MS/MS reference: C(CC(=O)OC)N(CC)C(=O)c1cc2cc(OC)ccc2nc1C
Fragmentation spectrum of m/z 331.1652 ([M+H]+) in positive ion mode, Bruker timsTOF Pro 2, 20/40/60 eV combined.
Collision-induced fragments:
(115.0549, 5)  (129.0580, 13)(C9H7N+)  (131.0737, 5)(C9H9N+)  (141.0579, 3)(C10H7N+)  (145.0659, 5)  (157.0531, 12)(C10H7NO+)  (159.0687, 5)(C10H9NO+)  (172.0767, 59)(C11H10NO+)
(174.0920, 2)(C11H12NO+)  (200.0715, 27)(C12H10NO2+)  (202.0874, 17)(C12H12NO2+)  (331.1671, 100)(C18H23N2O4+)
